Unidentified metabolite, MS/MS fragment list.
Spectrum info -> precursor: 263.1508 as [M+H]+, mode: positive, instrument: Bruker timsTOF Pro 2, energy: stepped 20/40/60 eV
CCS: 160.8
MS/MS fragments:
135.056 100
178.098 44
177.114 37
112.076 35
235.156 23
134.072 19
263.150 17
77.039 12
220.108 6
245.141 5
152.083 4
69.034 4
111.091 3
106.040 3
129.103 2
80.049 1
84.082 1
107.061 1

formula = C13H18N4O2
smiles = C1CNC(=O)C(C)(C)N1C(=O)c1n[nH]c2c1CCC2
